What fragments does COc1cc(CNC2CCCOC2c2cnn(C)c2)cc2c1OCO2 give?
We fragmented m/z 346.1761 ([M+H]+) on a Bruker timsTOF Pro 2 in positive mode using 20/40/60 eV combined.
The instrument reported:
**over 30%** 165.055
**5 to 30%** 77.039 / 264.123 / 346.176
**up to 5%** 79.055 / 92.026 / 120.021
Ion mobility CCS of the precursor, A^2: 182.4
